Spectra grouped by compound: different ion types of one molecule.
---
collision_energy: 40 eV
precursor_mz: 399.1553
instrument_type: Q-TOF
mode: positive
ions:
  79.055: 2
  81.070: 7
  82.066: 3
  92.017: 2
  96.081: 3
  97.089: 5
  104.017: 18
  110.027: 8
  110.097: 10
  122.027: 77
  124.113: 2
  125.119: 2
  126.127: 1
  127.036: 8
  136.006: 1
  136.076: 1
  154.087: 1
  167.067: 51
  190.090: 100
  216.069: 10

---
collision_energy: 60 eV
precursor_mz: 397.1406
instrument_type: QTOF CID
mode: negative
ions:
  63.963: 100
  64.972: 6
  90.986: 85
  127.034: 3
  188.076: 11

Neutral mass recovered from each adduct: 398.1480 from 399.1553 as [M+H]+; 398.1479 from 397.1406 as [M-H]-.
formula: C19H24F2N2O3S
fragments: from the [M-H]- precursor, 90.986 C2H3O2S-, 64.972 HO2S-, 63.963 O2S-
smiles: O=C(NC1CCCc2c(F)cc(F)cc21)N1CCC2(CCC2)S(=O)(=O)CC1
